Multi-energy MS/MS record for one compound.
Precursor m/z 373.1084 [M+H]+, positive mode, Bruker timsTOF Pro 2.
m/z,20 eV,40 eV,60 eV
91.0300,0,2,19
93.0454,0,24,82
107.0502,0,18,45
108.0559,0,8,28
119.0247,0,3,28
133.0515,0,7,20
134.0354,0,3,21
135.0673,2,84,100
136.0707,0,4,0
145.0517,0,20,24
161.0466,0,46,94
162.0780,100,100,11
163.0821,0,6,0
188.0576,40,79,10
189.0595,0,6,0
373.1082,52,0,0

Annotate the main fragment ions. 188.0576 C8H6N5O+; 162.0780 C7H8N5+; 145.0517 C7H5N4+; 134.0354 C6H4N3O+; 119.0247 C6H3N2O+; 108.0559 C5H6N3+; 93.0454 C5H5N2+; 91.0300 C5H3N2+
MolecularFormula: C16H16N6O3S
Molecular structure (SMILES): CS(=O)(=O)c1ccc(CNC(=O)Nc2cccnc2-n2cncn2)cc1
